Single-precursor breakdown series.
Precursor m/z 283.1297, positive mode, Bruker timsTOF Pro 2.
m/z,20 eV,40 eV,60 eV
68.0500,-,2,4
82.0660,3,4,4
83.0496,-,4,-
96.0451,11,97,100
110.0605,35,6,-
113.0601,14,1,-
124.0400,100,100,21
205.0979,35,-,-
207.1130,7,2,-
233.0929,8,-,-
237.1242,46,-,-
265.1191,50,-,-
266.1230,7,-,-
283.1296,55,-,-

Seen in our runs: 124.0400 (C6H6NO2+) tops the low-energy scan, 96.0451 (C5H6NO+) tops the high-energy scan.
{"adduct": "[M+H]+", "formula": "C13H18N2O5", "smiles": "CCc1ncoc1C(=O)N1CCC(COC)(C(=O)O)C1"}
